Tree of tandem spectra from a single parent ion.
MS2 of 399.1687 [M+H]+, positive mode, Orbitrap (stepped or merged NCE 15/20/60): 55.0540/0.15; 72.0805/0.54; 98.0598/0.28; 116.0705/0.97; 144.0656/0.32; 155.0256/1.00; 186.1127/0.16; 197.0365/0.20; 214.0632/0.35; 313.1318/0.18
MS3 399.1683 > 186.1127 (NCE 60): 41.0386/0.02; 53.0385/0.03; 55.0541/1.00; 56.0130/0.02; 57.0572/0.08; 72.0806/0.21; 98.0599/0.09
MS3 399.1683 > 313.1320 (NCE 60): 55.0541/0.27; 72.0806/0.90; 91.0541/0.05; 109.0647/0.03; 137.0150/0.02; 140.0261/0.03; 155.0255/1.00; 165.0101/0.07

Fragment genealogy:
C19H28ClN2O5+ -(C10H12ClNO2)-> C9H16NO3+
C19H28ClN2O5+ -(C4H6O2)-> C15H22ClN2O3+
FORMULA: C19H27ClN2O5
SMILES: COC(=O)CC(NC(=O)C(NC(=O)OC(C)C)C(C)C)c1ccc(Cl)cc1
NAME: (S,S)-Valifenalate
